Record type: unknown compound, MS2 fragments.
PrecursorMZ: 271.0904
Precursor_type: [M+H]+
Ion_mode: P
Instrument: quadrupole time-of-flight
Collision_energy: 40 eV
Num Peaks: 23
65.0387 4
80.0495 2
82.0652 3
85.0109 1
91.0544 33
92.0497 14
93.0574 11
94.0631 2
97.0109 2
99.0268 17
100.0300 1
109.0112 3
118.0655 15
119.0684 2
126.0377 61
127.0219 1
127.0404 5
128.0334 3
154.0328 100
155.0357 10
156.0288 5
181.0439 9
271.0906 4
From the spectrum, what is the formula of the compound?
C15H14N2OS
Suggested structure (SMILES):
Cc1cccc(Oc2ncnc3sc(C)c(C)c23)c1
